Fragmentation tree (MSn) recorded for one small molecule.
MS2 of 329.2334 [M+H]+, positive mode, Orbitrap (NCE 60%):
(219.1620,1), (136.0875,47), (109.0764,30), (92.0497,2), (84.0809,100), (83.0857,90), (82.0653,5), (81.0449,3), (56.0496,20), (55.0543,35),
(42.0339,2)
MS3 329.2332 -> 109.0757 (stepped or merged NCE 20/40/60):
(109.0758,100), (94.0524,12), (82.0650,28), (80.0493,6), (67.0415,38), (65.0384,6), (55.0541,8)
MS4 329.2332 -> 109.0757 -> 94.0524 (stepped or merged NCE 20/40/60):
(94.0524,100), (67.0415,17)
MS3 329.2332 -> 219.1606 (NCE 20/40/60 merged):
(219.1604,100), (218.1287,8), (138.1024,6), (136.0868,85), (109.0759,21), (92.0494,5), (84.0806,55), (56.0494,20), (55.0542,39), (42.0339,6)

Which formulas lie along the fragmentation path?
C19H29N4O+ -(C7H10O)-> C12H19N4+
Formula	C19H28N4O
Smiles	O=C(C1CCCCC1)N1CCC(N(c2ccncn2)C2CC2)CC1
